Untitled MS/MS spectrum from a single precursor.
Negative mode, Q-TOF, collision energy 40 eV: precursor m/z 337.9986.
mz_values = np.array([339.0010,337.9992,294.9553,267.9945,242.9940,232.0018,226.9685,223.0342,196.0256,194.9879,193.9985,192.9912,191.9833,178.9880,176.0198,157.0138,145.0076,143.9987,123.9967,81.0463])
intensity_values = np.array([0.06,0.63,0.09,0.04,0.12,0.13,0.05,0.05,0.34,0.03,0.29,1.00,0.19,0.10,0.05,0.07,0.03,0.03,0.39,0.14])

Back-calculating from [M-H]-, 337.9986 + 1.0073 yields a neutral mass of 339.0059 Da.
10 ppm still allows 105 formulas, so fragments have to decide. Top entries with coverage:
C12H7F2N5OS2 -0.4 ppm, 98%
C11H9ClF3N3O2S +0.8 ppm, 98%
C9H8F2N3O7P -2.7 ppm, 98%
C10H8ClF2N3O6 -3.2 ppm, 98%
Fragments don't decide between C11H9ClF3N3O2S and C12H7F2N5OS2 here. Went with C11H9ClF3N3O2S (+0.8 ppm, RDBE 7).
My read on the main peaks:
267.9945 C10H7ClN3O2S-, loss of CHF3
191.9833 C7H2ClF3N-, loss of C4H6N2O2S
178.9880 C7H3ClF3-, loss of C4H5N3O2S
145.0076 C4H5N2O2S-, loss of C7H3ClF3N
81.0463 C4H5N2-, loss of C7H3ClF3NO2S
Candidate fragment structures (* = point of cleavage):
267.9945 *c1cc(Cl)ccc1NS(=O)(=O)c1cnn(C)c1
191.9833 *Nc1ccc(Cl)cc1C(F)(F)F
178.9880 *c1ccc(Cl)cc1C(F)(F)F
145.0076 *S(=O)(=O)c1cnn(C)c1
Identified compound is N-[4-chloro-2-(trifluoromethyl)phenyl]-1-methyl-1H-pyrazole-4-sulfonamide; C11H9ClF3N3O2S; Cn1cc(S(=O)(=O)Nc2ccc(Cl)cc2C(F)(F)F)cn1
